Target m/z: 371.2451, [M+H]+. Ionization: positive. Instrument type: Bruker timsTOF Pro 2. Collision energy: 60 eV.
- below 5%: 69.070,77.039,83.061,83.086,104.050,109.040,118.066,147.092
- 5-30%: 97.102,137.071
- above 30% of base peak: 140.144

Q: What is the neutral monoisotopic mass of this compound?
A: 370.2369
Q: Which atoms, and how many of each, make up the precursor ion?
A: C21H31N4O2+
Q: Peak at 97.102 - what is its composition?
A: C7H13+
Q: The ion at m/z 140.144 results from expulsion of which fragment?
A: C12H13N3O2
Q: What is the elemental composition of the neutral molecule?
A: C21H30N4O2
Q: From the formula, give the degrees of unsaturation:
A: 9
Q: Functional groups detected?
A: amide; tertiary amine; benzene ring; piperidine; pyrazole
Q: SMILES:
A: Cc1c(NC(=O)C(C)N2CC(C)CC(C)C2)c(=O)n(-c2ccccc2)n1C
